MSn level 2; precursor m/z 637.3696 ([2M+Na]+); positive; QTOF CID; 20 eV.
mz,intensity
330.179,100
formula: C16H25N3O3
